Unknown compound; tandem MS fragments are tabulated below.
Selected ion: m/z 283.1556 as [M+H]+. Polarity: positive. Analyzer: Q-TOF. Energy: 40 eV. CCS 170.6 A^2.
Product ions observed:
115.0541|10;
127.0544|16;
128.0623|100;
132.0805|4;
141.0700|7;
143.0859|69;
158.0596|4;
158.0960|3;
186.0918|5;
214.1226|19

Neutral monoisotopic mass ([M+H]+): 283.1556 - 1.0073 = 282.1483 Da
10 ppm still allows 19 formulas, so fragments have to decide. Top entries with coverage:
C16H18N4O +0.9 ppm, 100%
C13H19FN4O2 -3.1 ppm, 87%
C9H15FN10 +6.4 ppm, 98%
Both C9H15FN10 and C16H18N4O rationalize the MS/MS pattern to the same extent, and the correct formula is C16H18N4O (+0.9 ppm, RDBE 10).
How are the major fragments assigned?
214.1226 C14H16NO+, loss of C2H3N3
186.0918 C12H12NO+, loss of C4H7N3
158.0596 C10H8NO+, loss of C6H11N3
143.0859 C11H11+, loss of C5H8N4O
141.0700 C11H9+, loss of C5H10N4O
132.0805 C9H10N+, loss of C7H9N3O
128.0623 C10H8+, loss of C6H11N4O
127.0544 C10H7+, loss of C6H12N4O
115.0541 C9H7+, loss of C7H12N4O
Formula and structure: C16H18N4O; O=C(CCn1cncn1)N1Cc2ccccc2C2(CC2)C1
